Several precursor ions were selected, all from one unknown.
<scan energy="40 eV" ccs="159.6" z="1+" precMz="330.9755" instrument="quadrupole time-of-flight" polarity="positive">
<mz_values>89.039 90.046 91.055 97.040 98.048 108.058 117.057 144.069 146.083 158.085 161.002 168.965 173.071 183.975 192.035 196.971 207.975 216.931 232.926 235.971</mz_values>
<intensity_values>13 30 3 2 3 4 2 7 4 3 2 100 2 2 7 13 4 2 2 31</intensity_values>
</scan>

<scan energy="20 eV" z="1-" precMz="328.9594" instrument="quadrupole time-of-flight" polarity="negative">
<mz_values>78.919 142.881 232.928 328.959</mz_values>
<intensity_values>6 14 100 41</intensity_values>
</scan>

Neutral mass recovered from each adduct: 329.9682 from 330.9755 as [M+H]+, 329.9667 from 328.9594 as [M-H]-.
Formula: C11H11BrN2O3S
Fragments: from the [M+H]+ precursor, 192.035 C9H8N2OS+, 168.965 C7H6Br+, 98.048 C4H6N2O+, 90.046 C7H6+, 89.039 C7H5+
Smiles: Cc1ccc(Br)c(S(=O)(=O)Nc2cc(C)on2)c1
